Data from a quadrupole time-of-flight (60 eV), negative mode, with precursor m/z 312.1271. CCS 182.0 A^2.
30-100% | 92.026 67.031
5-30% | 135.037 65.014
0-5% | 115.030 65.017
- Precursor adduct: [M-H]-
- Composition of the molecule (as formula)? C16H16FN5O
- What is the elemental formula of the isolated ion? C16H15FN5O-
- Deduced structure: C1CCC(NC(=O)c2cn[nH]c2)CN1c1ccc(C#N)cc1F
- Common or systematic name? N-[1-(4-cyano-2-fluorophenyl)piperidin-3-yl]-1H-pyrazole-4-carboxamide
